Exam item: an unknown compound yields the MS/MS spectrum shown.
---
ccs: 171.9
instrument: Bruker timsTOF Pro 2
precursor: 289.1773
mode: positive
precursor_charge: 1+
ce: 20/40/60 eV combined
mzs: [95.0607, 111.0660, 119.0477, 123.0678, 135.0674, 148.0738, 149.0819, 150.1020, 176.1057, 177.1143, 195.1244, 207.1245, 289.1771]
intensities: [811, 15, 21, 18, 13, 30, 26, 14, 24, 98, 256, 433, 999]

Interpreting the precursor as [M+H]+ gives M = 289.1773 - 1.0073, i.e. 288.1700 Da.
Within 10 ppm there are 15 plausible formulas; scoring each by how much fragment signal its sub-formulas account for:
C14H20N6O +0.6 ppm, 100%
C14H28N2S2 +2.2 ppm, 85%
C11H21FN6O2 -3.4 ppm, 65%
C13H24N2O5 +5.2 ppm, 97%
The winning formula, C14H20N6O, shows a +0.6 ppm deviation and RDBE 8.
Diagnostic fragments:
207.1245 C10H15N4O+, loss of C4H6N2
195.1244 C9H15N4O+, loss of C5H6N2
177.1143 C9H13N4+, loss of C5H8N2O
95.0607 C5H7N2+, loss of C9H14N4O
Final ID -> N(Cc1cnn(C)c1)c1cc(N2CCCC2CO)ncn1 | C14H20N6O
